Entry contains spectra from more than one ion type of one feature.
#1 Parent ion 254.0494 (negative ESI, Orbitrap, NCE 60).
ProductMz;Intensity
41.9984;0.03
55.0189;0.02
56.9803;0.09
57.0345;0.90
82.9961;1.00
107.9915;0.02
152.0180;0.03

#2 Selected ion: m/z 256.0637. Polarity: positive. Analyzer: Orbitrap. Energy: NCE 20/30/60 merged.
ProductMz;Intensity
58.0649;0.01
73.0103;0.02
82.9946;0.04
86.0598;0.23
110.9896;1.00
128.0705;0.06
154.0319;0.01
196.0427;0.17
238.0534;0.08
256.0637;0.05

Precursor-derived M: 255.0567 from 254.0494 as [M-H]-; 255.0564 from 256.0637 as [M+H]+.
Neutral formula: C11H13NO4S. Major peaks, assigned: from the [M-H]- precursor, 82.9961 C4H3S-, 57.0345 C3H5O-. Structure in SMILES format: O=C(O)CC1COCCN1C(=O)c1ccsc1.
